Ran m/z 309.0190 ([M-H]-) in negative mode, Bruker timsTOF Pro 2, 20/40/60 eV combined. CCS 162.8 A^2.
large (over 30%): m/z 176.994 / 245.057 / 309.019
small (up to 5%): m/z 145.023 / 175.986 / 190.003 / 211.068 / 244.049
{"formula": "C10H12F2N2O3S2", "neutral_losses": "O2S (sulfur dioxide) to 245.057", "smiles": "O=S1(=O)CC(CCSc2nc(O)cc(C(F)F)n2)C1"}
